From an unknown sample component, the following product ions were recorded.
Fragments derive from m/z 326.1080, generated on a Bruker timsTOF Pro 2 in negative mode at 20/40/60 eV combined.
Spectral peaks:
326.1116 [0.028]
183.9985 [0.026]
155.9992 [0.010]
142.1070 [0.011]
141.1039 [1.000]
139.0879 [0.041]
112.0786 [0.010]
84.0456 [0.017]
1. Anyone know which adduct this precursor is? [M-H]-
2. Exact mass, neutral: 327.1150
3. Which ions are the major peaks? 141.1039 C7H13N2O-; 139.0879 C7H11N2O-
4. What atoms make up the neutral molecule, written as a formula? C15H19ClFN3O2
5. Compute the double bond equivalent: 7
6. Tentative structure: CC(=O)NC1CCN(C(=O)NCc2ccc(F)c(Cl)c2)CC1
